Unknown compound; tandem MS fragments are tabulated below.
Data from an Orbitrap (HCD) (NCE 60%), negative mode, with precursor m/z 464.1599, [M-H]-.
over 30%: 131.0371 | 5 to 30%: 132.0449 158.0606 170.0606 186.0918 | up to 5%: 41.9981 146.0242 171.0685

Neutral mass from [M-H]-: 464.1599 + 1.0073 = 465.1672 Da.
Filtering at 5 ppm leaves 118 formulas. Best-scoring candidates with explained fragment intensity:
C17H25F2N5O8 +0.1 ppm, 100%
C21H20FN9O3 -0.3 ppm, 100%
C23H23F4N3O3 -0.8 ppm, 100%
C22H28ClN3O6 +1.1 ppm, 100%
C28H23N3O4 -3.6 ppm, 100%
Parsimony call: C28H23N3O4 (-3.6 ppm, RDBE 19) beats C17H25F2N5O8, which covers the fragments equally but needs more heteroatom kinds.
Interpreting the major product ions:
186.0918 C12H12NO-, loss of C16H10N2O3
170.0606 C11H8NO-, loss of C17H14N2O3
158.0606 C10H8NO-, loss of C18H14N2O3
132.0449 C8H6NO-, loss of C20H16N2O3
131.0371 C8H5NO-, loss of C20H17N2O3
Fragment-to-structure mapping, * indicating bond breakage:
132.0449 *C1C(=O)Nc2ccccc21
131.0371 *C1C(=O)Nc2ccccc21
Correct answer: O=C1Nc2ccccc2C1C1CCN(C(=O)c2cccc(N3C(=O)c4ccccc4C3=O)c2)CC1 with formula C28H23N3O4
